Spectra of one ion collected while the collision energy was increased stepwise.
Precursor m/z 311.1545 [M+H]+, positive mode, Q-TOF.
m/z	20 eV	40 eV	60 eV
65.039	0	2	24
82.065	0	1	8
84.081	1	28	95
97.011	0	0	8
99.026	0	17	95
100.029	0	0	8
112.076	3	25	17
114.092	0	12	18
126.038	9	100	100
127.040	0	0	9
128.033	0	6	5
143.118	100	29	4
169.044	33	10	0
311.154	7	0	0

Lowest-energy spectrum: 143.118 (C7H15N2O+) on top. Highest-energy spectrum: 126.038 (C6H8NS+) on top.
Question: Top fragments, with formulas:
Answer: 169.044 C7H9N2OS+; 143.118 C7H15N2O+; 126.038 C6H8NS+; 114.092 C6H12NO+; 112.076 C6H10NO+; 84.081 C5H10N+; 65.039 C5H5+
Question: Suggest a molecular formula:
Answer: C14H22N4O2S
Question: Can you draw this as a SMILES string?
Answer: CCc1cnc(CNC(=O)N2CCCC(C(=O)NC)C2)s1
